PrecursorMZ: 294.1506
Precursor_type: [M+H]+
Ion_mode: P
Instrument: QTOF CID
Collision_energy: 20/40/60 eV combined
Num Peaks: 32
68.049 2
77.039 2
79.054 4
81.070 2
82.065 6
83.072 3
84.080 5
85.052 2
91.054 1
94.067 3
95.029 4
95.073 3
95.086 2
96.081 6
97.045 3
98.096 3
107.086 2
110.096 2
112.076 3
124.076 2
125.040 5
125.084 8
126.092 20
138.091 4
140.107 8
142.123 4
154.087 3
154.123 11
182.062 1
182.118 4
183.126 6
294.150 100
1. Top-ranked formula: C16H20FNO3
2. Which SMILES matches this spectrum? O=C(COc1cccc(F)c1)N1CCC2(CCOCC2)C1
